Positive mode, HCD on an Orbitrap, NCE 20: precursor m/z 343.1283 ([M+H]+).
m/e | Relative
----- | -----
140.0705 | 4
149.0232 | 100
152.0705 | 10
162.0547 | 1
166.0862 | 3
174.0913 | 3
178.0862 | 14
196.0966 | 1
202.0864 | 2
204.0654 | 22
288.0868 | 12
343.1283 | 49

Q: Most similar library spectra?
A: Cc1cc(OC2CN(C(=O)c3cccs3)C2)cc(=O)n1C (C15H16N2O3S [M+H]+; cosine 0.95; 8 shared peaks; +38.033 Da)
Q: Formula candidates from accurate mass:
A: C12H19N6O4P (+1.4 ppm), C18H18N2O5 (-1.6 ppm), C19H19FN2OS (+2.4 ppm), C8H20Cl2N10O (+3.4 ppm); 36 CHNOPSFCl formulas within 5 ppm
Q: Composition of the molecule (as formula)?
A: C18H18N2O5
Q: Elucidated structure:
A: Cc1cc(OC2CN(C(=O)c3ccc4c(c3)OCO4)C2)cc(=O)n1C
